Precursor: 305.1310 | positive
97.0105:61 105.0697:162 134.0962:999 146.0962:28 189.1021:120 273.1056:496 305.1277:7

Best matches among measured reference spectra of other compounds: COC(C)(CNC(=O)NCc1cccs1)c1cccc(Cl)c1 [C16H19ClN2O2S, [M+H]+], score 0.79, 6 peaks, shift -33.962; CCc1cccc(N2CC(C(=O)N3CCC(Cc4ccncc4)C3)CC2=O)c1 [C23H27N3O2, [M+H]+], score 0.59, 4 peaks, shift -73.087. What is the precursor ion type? [M+H]+. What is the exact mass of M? 304.1245. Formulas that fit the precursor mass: C15H22ClFO3 (-1.4 ppm), C18H21ClO2 (+2.4 ppm), C16H20N2O2S (-2.7 ppm); 23 CHNOPSFCl formulas within 5 ppm. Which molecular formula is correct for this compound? C16H20N2O2S. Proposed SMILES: c1cccc(C)c1C(CNC(=O)NCc1cccs1)OC. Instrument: Orbitrap ID-X. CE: NCE 15.
